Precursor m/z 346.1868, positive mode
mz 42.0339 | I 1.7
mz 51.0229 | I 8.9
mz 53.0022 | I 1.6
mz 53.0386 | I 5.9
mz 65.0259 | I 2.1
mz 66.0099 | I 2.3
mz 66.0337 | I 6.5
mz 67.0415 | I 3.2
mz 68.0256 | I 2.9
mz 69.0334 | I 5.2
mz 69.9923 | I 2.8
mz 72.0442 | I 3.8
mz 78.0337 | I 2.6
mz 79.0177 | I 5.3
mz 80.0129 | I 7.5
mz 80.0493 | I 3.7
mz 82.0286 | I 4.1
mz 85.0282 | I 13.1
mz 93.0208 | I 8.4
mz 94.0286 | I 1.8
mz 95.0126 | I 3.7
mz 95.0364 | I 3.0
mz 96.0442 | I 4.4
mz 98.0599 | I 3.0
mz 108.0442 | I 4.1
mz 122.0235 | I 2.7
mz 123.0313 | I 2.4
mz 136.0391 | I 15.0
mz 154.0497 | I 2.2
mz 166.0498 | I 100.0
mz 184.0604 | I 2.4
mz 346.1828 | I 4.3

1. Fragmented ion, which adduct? [M+H]+
2. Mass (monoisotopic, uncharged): 345.1801
3. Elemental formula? C17H23N5O3
4. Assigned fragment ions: 166.0498 C8H8NO3+, 136.0391 C7H6NO2+, 93.0208 C5H3NO+, 66.0337 C4H4N+, 51.0229 C4H3+
5. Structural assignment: CCc1nc(C2CCN(C(=O)c3ccc(OC)nc3OC)CC2)n[nH]1
6. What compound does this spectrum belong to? 3-[4-(5-ETHYL-4H-1,2,4-TRIAZOL-3-YL)PIPERIDINE-1-CARBONYL]-2,6-DIMETHOXYPYRIDINE
7. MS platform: Orbitrap ID-X, MSn scans merged into one pseudo-MS2
8. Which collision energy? NCE 20/30/40/60 merged
